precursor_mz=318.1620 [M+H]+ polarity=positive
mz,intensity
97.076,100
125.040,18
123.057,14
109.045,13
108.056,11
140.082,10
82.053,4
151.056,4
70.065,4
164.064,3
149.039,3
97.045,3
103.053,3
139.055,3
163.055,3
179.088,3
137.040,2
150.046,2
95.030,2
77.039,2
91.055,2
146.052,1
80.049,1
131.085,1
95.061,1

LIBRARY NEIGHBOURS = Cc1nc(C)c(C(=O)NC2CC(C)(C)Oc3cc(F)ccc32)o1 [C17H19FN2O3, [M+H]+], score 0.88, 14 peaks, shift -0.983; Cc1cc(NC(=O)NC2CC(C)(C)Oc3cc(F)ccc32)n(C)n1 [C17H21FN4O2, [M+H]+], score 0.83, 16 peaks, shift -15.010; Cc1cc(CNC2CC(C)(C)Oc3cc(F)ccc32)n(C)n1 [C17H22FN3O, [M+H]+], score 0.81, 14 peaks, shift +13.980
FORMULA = C17H20FN3O2
PRECURSOR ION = C17H21FN3O2+
FRAGMENTS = 151.056 C9H8FO+; 140.082 C6H10N3O+; 125.040 C7H6FO+; 109.045 C7H6F+; 108.056 C5H6N3+; 97.076 C5H9N2+; 82.053 C4H6N2+; 70.065 C4H8N+
DIAGNOSTIC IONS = 109.045 = fluorobenzyl
SMILES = Cc1cc(C(=O)NC2CC(C)(C)Oc3cc(F)ccc32)n(C)n1
INSTRUMENT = Bruker timsTOF Pro 2
COLLISION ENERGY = 60 eV
CCS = 184.5
